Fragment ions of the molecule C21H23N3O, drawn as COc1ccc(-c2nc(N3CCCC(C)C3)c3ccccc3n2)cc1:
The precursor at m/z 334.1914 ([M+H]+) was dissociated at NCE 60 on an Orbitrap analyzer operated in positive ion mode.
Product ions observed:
above 30% of base peak: 235.0864 237.1016 252.1130 291.1731 319.1675 334.1913 | 5-30%: 55.0539 98.0959 193.0756 194.0834 206.0836 209.0946 222.0782 248.1176 264.1129 278.1280
